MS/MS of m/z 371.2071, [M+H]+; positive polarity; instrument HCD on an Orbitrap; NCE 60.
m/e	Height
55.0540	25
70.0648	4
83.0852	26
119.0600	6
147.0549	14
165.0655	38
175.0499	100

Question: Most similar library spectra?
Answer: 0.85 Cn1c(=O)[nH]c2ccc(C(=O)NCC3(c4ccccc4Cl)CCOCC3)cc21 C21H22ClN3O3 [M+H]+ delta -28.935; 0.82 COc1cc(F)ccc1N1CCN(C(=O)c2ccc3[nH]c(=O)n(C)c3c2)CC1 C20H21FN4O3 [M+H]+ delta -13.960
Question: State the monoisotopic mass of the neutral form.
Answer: 370.2005
Question: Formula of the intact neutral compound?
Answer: C20H26N4O3
Question: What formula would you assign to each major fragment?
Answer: 175.0499 C9H7N2O2+, 165.0655 C8H9N2O2+, 83.0852 C6H11+
Question: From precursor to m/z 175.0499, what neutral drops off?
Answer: C11H20N2O
Question: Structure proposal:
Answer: Cn1c(=O)[nH]c2ccc(C(=O)NC3CCN(C(=O)C4CCCCC4)C3)cc21
